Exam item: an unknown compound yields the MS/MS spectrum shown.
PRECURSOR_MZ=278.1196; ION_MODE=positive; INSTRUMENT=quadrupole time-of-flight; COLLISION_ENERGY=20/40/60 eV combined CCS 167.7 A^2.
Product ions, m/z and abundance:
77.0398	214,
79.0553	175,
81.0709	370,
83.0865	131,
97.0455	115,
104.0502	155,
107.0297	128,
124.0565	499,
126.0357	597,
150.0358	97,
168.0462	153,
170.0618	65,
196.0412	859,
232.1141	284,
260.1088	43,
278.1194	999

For [M+H]+ the neutral molecule weighs 278.1196 - 1.0073 = 277.1123.
We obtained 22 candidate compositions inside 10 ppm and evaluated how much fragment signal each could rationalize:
C6H18F2N5O3P +2.9 ppm, 72%
C15H16FNO3 +3.3 ppm, 100%
C10H17ClFN5O +6.3 ppm, 83%
C9H17FN5O2P +7.0 ppm, 98%
C10H14F3N5O -9.8 ppm, 69%
Formula C15H16FNO3 matches the most product ion signal (+3.3 ppm, 8 rings plus double bonds).
Interpretation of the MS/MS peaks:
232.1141 C14H15FNO+, loss of formic acid (or H2O + CO) (CH2O2)
196.0412 C9H7FNO3+, loss of C6H10
168.0462 C8H7FNO2+, loss of C7H10O
124.0565 C7H7FN+, loss of C8H10O3
107.0297 C7H4F+, loss of C8H13NO3
83.0865 C6H11+, loss of C9H6FNO3
81.0709 C6H9+, loss of C9H8FNO3
Fragment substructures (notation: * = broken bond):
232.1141 *Cc1ccc(NC(=O)C2CC=CCC2)cc1F
196.0412 *C(=O)Nc1ccc(CC(=O)O)c(F)c1
168.0462 *Nc1ccc(CC(=O)O)c(F)c1
124.0565 *Cc1ccc(N*)cc1F
So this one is 2-[4-(cyclohex-3-ene-1-amido)-2-fluorophenyl]acetic acid, C15H16FNO3, with SMILES O=C(O)Cc1ccc(NC(=O)C2CC=CCC2)cc1F.
